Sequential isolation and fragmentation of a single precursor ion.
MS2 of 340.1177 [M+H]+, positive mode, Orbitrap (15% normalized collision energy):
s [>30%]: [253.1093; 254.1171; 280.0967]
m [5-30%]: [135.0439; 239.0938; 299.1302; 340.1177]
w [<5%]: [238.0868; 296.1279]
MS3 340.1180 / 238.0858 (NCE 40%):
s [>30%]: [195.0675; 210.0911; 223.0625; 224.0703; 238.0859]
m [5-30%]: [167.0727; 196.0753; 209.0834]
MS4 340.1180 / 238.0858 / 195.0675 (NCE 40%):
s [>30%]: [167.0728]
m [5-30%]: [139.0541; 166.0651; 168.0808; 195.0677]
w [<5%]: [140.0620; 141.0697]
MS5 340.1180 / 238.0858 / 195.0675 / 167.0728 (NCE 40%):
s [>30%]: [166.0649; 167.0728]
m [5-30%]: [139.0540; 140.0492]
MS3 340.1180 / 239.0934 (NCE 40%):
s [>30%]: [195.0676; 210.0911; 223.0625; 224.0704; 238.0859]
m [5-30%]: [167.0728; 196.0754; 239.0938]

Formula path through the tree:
C19H18NO5+, minus C4H6O3 gives C15H12NO2+, minus C2H3O gives C13H9NO+, minus CO gives C12H9N+
C19H18NO5+, minus C4H5O3 gives C15H13NO2+
{"formula": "C19H17NO5", "name": "mofezolac", "smiles": "COc1ccc(-c2noc(CC(=O)O)c2-c2ccc(OC)cc2)cc1"}
